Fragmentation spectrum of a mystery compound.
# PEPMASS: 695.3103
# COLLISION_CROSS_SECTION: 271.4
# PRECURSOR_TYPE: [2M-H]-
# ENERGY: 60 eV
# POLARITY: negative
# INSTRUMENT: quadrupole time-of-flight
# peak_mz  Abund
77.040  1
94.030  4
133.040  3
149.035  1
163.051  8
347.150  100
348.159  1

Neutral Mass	348.1586
Precursor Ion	C40H39N8O4-
Fragments	347.150 C20H19N4O2-; 163.051 C8H7N2O2-; 133.040 C7H5N2O-; 94.030 C5H4NO-
Formula	C20H20N4O2
Rdbe	13
Groups	amide; benzene ring; pyridine
Smiles	O=C(NCCN(Cc1ccccc1)c1ccccn1)c1ccc(O)nc1
Name	N-{2-[benzyl(pyridin-2-yl)amino]ethyl}-6-hydroxypyridine-3-carboxamide
